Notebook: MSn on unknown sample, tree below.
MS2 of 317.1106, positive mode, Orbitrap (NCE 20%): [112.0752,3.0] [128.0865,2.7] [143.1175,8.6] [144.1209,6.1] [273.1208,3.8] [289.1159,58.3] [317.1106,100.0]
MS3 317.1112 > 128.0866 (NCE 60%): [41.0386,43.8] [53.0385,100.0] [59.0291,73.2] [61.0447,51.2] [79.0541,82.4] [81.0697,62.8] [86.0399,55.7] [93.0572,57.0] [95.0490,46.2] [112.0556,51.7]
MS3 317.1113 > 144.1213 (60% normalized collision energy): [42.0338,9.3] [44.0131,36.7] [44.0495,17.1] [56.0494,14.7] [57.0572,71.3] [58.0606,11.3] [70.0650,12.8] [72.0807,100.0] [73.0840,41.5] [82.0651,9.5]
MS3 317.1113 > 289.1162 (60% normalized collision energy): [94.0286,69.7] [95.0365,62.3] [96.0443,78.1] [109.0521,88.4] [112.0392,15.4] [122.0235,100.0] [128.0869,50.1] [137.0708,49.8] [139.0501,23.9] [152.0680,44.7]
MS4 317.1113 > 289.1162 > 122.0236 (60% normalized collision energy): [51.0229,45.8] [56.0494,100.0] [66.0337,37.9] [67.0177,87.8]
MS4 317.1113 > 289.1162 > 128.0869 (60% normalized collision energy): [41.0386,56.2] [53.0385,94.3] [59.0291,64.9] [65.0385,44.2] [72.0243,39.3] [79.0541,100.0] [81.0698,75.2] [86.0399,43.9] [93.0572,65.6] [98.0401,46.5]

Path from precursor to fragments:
C14H16F3N2O3+ -(C7H5F2NO3)-> C7H11FN+
C14H16F3N2O3+ -(CO)-> C13H16F3N2O2+ -(C7H12F3N)-> C6H4NO2+
C14H16F3N2O3+ -(CO)-> C13H16F3N2O2+ -(C6H5F2NO2)-> C7H11FN+
- Anyone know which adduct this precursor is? [M+H]+
- Formula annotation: C14H15F3N2O3
- Tentative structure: CC1(C)C(C(F)(F)F)CCN1C(=O)c1ccnc(C(=O)O)c1
